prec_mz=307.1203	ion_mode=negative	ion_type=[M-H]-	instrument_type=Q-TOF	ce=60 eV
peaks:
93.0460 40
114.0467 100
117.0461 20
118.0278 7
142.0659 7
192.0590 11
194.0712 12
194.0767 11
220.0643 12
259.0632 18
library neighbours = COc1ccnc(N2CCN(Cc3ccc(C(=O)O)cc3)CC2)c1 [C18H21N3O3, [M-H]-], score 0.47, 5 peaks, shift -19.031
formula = C17H16N4O2
smiles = c1(OC)ccccc1-c1nn(C)cc1C(=O)Nc1ccncc1
name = 3-(2-methoxyphenyl)-1-methyl-N-(pyridin-4-yl)-1H-pyrazole-4-carboxamide
